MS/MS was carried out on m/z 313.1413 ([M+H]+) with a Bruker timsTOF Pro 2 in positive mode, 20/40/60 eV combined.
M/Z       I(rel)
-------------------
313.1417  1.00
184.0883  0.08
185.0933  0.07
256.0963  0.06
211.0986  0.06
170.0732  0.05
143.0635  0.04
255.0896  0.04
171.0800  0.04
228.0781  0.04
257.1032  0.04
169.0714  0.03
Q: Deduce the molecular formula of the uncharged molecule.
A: C15H16N6O2
Q: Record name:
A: 6-[2-(1-ethyl-1H-1,2,3-triazol-5-yl)ethenyl]-1,3-dimethyl-1H-pyrazolo[3,4-b]pyridine-4-carboxylic acid
Q: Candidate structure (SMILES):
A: CCn1nncc1C=Cc1cc(C(=O)O)c2c(C)nn(C)c2n1
